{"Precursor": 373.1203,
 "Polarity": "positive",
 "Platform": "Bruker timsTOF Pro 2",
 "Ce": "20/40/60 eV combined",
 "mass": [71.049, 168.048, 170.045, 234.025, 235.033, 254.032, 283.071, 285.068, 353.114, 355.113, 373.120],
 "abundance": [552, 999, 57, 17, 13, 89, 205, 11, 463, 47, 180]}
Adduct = [M+H]+
Formula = C17H19F3N2O2S
Smiles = CCOc1ccc(C(F)(F)F)cc1NCc1csc(C2CCCO2)n1
